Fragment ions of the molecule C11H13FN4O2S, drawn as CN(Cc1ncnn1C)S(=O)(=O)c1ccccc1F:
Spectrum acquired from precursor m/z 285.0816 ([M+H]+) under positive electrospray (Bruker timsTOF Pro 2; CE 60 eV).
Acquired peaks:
73.0081 20
74.0158 140
75.0235 290
83.0296 28
84.0561 32 C3H6N3+
95.0297 999 C6H4F+
96.0559 241 C4H6N3+
97.0633 25
111.0246 40
123.0357 48
158.9916 25 C6H4FO2S+
